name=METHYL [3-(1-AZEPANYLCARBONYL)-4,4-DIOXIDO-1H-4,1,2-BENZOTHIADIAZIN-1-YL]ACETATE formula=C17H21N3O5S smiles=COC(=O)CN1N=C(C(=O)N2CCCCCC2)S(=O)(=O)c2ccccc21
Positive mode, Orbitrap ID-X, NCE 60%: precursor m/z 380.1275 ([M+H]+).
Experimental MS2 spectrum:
mz,intensity
55.0542,100
83.0855,28
98.0964,24
120.0444,44
140.0164,91
150.0008,27
168.0115,83
209.0381,45
